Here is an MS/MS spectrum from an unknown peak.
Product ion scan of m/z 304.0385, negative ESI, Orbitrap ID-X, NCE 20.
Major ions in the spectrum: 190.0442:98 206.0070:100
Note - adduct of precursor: [M-H]-. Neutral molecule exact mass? 305.0455. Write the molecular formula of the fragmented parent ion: C15H11ClNO4-. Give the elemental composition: C15H12ClNO4. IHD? 10. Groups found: carboxylic acid; aniline nitrogen; benzene ring; aryl chloride. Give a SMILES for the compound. O=C(O)c1cc(NCc2ccc3c(c2)OCO3)ccc1Cl.
